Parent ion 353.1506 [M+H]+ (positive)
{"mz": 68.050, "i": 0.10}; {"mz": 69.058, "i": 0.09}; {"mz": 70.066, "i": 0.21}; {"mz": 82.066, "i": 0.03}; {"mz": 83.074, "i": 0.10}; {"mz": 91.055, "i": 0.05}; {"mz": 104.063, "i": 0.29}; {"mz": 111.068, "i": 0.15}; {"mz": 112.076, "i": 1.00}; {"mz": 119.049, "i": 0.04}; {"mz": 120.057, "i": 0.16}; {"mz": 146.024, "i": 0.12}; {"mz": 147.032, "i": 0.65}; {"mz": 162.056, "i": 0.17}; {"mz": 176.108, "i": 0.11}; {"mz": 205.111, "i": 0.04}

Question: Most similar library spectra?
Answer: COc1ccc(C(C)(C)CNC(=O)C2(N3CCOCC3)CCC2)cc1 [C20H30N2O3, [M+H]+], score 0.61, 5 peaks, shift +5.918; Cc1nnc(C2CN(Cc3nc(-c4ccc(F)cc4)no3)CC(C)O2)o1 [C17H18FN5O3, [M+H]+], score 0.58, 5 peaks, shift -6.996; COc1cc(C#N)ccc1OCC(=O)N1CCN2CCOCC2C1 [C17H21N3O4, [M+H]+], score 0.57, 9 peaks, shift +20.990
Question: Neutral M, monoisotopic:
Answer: 352.1423
Question: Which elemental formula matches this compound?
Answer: C20H20N2O4
Question: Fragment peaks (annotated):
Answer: 147.032 C8H5NO2+; 112.076 C6H10NO+; 104.063 C8H8+
Question: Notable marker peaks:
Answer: 70.066 = pyrrolinium (proline/pyrrolidine immonium)
Question: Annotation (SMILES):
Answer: c1cccc(OC2CCN(C(=O)COc3ccc(C#N)cc3OC)C2)c1
Question: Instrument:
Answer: Bruker timsTOF Pro 2
Question: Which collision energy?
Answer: 40 eV
Question: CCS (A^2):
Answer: 190.8
